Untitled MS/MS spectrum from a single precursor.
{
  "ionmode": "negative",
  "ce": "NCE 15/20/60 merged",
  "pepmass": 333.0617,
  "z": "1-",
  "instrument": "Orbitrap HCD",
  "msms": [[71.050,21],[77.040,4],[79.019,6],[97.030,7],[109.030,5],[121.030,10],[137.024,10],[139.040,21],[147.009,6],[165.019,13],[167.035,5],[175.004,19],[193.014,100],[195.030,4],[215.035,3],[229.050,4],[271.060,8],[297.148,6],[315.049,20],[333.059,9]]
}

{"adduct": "[M-H]-", "formula": "C16H14O8", "name": "Cedrin", "smiles": "Cc1c(O)cc2c(c1O)C(=O)C(O)C(c1cc(O)c(O)c(O)c1)O2"}
